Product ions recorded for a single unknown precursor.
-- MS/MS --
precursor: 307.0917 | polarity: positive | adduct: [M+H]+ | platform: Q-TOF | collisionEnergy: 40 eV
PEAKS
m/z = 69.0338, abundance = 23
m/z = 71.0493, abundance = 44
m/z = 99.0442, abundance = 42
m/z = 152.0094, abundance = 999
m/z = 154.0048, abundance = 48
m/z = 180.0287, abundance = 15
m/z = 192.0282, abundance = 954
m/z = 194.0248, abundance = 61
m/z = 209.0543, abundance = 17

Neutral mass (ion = [M+H]+): 307.0917 - 1.0073 = 306.0844 Da.
formula_candidates=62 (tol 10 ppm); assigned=C15H15FN2O2S; error=+1.9 ppm; rdbe=9
MS2 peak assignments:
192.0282 C10H7FNS+, loss of C5H9NO2
99.0442 C5H7O2+, loss of C10H9FN2S
71.0493 C4H7O+, loss of C11H9FN2OS
Suggested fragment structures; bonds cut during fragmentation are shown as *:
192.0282 *Cc1nc(-c2ccccc2F)cs1
99.0442 *C(=O)C1CCOC1
71.0493 *C1CCOC1
Match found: C15H15FN2O2S / O=C(NCc1nc(-c2ccccc2F)cs1)C1CCOC1
